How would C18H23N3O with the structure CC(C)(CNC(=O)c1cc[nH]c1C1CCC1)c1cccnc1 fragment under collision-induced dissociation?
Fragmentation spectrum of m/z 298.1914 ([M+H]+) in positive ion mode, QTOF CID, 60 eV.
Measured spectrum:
77.0394 40; 78.0347 57; 79.0422 62; 80.0502 140; 92.0502 409; 94.0656 206; 104.0495 30; 106.0658 618; 118.0655 111; 119.0733 50; 120.0451 684; 120.0813 1000; 122.0958 33; 134.0973 56
